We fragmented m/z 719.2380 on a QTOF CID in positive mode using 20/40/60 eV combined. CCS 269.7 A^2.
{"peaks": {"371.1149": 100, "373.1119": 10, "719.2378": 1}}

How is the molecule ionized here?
[2M+Na]+
Neutral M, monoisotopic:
348.1241
Assigned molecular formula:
C18H21ClN2O3
Calculated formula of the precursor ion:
C36H42Cl2N4NaO6+
